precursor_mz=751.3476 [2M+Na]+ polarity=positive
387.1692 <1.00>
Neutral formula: C22H24N2O3
Ion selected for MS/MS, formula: C44H48N4NaO6+
How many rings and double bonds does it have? 12
Instrument: Bruker timsTOF Pro 2
Which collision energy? 20/40/60 eV combined
Collision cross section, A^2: 274.7
